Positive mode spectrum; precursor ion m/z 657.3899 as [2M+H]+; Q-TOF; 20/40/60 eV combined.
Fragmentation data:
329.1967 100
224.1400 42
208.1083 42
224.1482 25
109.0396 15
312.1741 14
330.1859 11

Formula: C18H24N4O2
Rdbe: 9
Groups: amide; primary amine; benzene ring; morpholine; pyrazole
Smiles: Cn1cc(C2(C)CN(C(=O)CC(N)c3ccccc3)CCO2)cn1
Name: 3-amino-1-[2-methyl-2-(1-methyl-1H-pyrazol-4-yl)morpholin-4-yl]-3-phenylpropan-1-one
